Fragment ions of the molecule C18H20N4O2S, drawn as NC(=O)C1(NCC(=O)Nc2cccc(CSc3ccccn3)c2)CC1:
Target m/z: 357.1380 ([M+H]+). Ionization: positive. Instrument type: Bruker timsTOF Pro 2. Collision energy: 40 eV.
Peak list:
106.066	999
108.081	100
113.071	185
116.050	94
118.066	141
132.081	92
144.081	764
146.061	439
146.097	155
156.081	149
173.108	631
201.103	713
217.080	108
222.079	312
255.059	110
255.096	99
CCS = 181.5
